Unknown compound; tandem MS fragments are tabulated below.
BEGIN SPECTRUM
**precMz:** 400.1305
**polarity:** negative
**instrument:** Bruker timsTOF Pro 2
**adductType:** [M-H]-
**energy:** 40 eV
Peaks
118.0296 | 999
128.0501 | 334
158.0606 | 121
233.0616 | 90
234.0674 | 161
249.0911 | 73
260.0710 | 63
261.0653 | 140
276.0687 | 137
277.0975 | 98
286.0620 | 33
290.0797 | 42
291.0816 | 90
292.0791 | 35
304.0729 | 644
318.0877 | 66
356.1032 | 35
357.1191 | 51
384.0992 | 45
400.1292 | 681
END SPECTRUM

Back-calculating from [M-H]-, 400.1305 + 1.0073 yields a neutral mass of 401.1378 Da.
Tolerance 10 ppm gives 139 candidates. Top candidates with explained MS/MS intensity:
C23H19N3O4 +0.5 ppm, 98%
C16H19N9O2S -1.2 ppm, 98%
C13H17F2N9O4 +1.5 ppm, 100%
Candidate C23H19N3O4 preferred (+0.5 ppm, RDBE 16); candidates such as C13H17F2N9O4 achieve the same coverage only with more heteroatom kinds.
Product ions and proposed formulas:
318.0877 C18H12N3O3-, loss of C5H6O
304.0729 C17H10N3O3-, loss of C6H8O
277.0975 C17H13N2O2-, loss of C6H5NO2
261.0653 C16H9N2O2-, loss of C7H9NO2
260.0710 C17H10NO2-, loss of C6H8N2O2
234.0674 C14H8N3O-, loss of C9H10O3
158.0606 C10H8NO-, loss of C13H10N2O3
128.0501 C9H6N-, loss of C14H12N2O4
118.0296 C7H4NO-, loss of C16H14N2O3
Bond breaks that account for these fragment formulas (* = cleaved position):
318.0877 *N1C(=O)c2[nH]nc(-c3ccccc3O)c2C1c1cccc(OC)c1
304.0729 *Oc1cccc(C2c3c(-c4ccccc4O)n[nH]c3C(=O)N2*)c1
277.0975 *c1[nH]nc(-c2ccccc2O)c1C(*)c1cccc(OC)c1
Everything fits COc1cccc(C2c3c(-c4ccccc4O)n[nH]c3C(=O)N2Cc2ccco2)c1, a C23H19N3O4 molecule.
FYI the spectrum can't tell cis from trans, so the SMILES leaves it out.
